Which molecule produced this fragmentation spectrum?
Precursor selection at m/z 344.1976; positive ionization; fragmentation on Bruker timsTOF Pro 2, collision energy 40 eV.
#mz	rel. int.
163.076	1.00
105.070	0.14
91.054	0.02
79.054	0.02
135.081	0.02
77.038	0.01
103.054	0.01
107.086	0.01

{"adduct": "[M+H]+", "formula": "C19H25N3O3", "smiles": "C1(NC(=O)c2cc(C)c(OC)c(C)c2)CCC(Cc2nnc(C)o2)C1", "name": "4-methoxy-3,5-dimethyl-N-[(1S,3R)-3-[(5-methyl-1,3,4-oxadiazol-2-yl)methyl]cyclopentyl]benzamide"}
